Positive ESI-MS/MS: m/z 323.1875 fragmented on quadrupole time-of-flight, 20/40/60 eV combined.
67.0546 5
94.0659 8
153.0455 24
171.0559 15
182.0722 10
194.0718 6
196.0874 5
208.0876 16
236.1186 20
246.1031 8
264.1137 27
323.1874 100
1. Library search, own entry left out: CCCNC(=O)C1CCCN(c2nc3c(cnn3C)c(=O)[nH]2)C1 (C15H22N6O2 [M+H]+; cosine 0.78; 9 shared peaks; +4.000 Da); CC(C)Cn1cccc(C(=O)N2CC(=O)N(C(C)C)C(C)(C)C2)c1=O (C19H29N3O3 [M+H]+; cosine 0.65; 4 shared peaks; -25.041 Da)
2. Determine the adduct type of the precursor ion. [M+H]+
3. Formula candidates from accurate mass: C19H22N4O (+2.7 ppm), C18H27ClN2O (-3.0 ppm), C15H27FO6 (+3.3 ppm), C15H28ClFN2O2 (-6.6 ppm), C16H32ClO2P (-8.1 ppm); 24 CHNOPSFCl formulas within 10 ppm
4. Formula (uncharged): C19H22N4O
5. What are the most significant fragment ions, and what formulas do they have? 264.1137 C16H14N3O+; 236.1186 C15H14N3+; 153.0455 C10H5N2+
6. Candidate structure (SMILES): CCCNC(=O)C1CCCN(c2cc(C#N)c3ccccc3n2)C1
